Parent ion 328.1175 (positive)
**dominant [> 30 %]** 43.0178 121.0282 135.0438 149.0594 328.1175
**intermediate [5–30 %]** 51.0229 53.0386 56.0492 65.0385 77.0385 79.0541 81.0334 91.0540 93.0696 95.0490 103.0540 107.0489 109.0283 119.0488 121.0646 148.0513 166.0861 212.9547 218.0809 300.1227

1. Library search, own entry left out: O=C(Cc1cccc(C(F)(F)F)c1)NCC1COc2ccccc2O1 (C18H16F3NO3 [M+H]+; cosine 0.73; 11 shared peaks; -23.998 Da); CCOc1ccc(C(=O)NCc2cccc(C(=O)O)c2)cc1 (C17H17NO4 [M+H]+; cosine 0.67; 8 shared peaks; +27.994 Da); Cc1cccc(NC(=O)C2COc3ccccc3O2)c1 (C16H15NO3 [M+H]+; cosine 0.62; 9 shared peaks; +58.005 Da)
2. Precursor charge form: [M+H]+
3. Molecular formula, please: C18H17NO5
4. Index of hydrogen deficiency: 11
5. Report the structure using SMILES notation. O=C(NCC1COc2ccccc2O1)C1COc2ccccc2O1
6. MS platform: Orbitrap ID-X, MSn scans merged into one pseudo-MS2
7. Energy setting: stepped or merged NCE 20/30/40/60
